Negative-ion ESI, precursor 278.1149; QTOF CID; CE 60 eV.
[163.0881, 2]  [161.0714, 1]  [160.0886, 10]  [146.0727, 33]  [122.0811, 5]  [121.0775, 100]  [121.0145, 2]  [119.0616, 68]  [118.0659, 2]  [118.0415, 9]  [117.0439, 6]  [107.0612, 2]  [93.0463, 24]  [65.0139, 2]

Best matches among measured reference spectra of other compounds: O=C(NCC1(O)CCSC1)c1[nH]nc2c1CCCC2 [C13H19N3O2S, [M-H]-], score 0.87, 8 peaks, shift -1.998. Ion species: [M-H]-. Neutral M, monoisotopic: 279.1219. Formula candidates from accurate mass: C13H17N3O4 (+1.0 ppm), C8H18ClN7O2 (+4.0 ppm), C13H17F4NO (-8.8 ppm); 17 CHNOPSFCl formulas within 10 ppm. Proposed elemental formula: C13H17N3O4. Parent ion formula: C13H16N3O4-. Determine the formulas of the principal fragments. 160.0886 C9H10N3-; 146.0727 C8H8N3-; 121.0775 C7H9N2-; 119.0616 C7H7N2-; 93.0463 C5H5N2-. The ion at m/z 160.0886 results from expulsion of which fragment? C4H6O4. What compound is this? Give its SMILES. O=C(O)C1CN(C(=O)c2n[nH]c3c2CCCC3)CCO1.
